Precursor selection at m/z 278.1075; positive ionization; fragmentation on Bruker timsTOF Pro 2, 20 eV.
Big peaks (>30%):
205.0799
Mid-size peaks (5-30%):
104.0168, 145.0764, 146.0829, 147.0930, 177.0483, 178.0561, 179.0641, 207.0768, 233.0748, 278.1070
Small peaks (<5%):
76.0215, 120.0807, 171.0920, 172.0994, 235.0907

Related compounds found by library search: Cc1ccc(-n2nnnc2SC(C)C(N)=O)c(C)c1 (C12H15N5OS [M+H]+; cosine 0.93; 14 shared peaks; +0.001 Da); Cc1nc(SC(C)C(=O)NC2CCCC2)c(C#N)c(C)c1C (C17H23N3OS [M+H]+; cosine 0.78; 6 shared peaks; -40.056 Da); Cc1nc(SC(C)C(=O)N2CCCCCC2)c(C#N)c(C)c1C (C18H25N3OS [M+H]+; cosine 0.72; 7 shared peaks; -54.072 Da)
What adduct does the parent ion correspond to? [M+H]+
Proposed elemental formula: C12H15N5OS
Assigned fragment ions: 104.0168 C3H6NOS+, 76.0215 C2H6NS+
What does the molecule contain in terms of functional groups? amide, thioether, benzene ring
Best-matching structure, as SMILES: Cc1cccc(C)c1-n1nnnc1SC(C)C(N)=O
